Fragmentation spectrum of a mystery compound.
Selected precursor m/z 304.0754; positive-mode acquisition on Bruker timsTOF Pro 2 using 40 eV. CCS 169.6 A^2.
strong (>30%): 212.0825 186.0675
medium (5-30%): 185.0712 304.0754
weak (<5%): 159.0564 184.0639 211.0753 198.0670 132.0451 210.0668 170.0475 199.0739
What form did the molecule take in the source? [M+H]+. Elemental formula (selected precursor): C14H14N3O3S+. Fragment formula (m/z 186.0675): C10H8N3O+. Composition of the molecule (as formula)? C14H13N3O3S. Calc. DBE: 10. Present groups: aniline nitrogen; benzene ring; furan; pyrimidine. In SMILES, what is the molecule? O=S1(=O)CCC(Nc2ncnc3c2oc2ccccc23)C1.
